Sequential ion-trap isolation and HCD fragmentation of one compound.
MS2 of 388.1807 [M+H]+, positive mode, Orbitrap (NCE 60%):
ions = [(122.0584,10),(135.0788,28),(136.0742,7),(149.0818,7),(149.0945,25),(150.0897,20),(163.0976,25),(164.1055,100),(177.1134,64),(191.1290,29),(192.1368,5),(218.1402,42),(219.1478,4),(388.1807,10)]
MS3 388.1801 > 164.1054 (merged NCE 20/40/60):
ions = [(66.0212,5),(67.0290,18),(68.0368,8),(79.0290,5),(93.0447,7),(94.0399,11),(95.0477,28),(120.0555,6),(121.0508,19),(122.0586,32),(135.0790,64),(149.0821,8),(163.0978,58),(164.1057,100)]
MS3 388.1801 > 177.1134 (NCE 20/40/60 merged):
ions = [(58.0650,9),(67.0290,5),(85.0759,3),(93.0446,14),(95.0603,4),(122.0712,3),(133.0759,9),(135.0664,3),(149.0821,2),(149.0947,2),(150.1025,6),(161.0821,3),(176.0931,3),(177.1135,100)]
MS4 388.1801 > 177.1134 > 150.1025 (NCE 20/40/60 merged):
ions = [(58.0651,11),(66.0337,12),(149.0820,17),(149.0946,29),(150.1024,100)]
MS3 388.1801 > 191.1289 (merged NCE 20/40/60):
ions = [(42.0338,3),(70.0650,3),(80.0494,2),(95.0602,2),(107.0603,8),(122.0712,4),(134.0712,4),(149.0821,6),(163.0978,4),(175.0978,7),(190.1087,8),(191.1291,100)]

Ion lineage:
C19H26N5O2S+ -(C11H14NO2S)-> C8H12N4+
C19H26N5O2S+ -(C10H13NO2S)-> C9H13N4+ -(CHN)-> C8H12N3+
C19H26N5O2S+ -(C9H11NO2S)-> C10H15N4+
Question: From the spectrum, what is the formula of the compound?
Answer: C19H25N5O2S
Question: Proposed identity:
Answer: 1-(3,4-DIMETHYLBENZENESULFONYL)-4-{2-METHYL-2H,3H-IMIDAZO[1,2-C]PYRIMIDIN-7-YL}PIPERAZINE
Question: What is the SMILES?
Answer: C1=NC(N2CCN(S(=O)(=O)c3ccc(C)c(C)c3)CC2)=CC2=NC(C)CN12
